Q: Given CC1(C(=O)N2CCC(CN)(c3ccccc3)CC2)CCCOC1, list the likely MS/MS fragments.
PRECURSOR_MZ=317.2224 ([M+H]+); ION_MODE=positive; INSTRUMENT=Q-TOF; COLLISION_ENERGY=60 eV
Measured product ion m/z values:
#Mass,Intensity,assignment
69.0696,0.204,C5H9+
79.0545,0.197,C6H7+
81.0698,0.355,C6H9+
91.0546,0.280,C7H7+
99.0809,1.000,C6H11O+
105.0699,0.281,C8H9+
117.0716,0.170,C9H9+
128.0613,0.149,C10H8+
129.0706,0.226,C10H9+
132.0819,0.178,C9H10N+
145.1011,0.200,C11H13+
